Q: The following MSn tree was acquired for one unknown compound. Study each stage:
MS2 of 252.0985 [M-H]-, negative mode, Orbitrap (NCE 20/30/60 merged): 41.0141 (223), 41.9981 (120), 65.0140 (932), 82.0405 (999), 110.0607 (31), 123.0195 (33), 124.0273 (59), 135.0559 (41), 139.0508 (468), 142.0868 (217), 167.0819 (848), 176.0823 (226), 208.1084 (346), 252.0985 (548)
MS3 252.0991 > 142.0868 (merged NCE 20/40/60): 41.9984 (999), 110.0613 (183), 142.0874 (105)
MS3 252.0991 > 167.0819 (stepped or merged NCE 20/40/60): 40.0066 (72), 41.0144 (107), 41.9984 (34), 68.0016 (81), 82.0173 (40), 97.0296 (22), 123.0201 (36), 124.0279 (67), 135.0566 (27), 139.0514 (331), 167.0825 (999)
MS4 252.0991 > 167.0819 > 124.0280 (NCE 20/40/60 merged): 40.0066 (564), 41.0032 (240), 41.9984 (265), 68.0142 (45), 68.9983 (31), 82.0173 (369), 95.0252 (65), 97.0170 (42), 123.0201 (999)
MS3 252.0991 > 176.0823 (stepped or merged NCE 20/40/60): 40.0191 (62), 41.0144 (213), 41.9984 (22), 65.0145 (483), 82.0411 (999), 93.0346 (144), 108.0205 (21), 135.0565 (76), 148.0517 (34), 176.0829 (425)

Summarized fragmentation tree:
C11H14N3O4- -(C4H2N2O2)-> C7H12NO2-
C11H14N3O4- -(C2H4O3)-> C9H10N3O-
formula	C11H15N3O4
smiles	COC1(CC(=O)Nc2cc(C(=O)O)[nH]n2)CCC1
